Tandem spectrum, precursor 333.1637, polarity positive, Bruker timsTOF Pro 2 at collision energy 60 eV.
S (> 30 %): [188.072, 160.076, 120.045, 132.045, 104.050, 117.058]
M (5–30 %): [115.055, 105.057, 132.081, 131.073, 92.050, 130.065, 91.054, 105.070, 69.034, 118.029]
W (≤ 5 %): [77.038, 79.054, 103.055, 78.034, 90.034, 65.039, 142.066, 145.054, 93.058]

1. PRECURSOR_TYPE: [M+H]+
2. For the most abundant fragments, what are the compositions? 188.072 C11H10NO2+; 160.076 C10H10NO+; 120.045 C7H6NO+
3. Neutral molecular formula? C18H24N2O2S
4. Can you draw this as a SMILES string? CC1(C)CCN(C(=O)c2ccc(N3CCCC3=O)cc2)CCS1
